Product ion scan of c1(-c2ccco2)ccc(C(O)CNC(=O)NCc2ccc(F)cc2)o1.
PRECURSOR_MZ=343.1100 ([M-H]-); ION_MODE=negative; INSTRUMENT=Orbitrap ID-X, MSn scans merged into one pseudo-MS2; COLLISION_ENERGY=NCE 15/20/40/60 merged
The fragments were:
strong (>30%): 41.9983 79.0188 84.0089 133.0296 167.0620 190.0508 209.0726
medium (5-30%): 41.0031 58.0297 67.0189 105.0344 135.0451 175.0397 181.0781 218.0453 343.1092
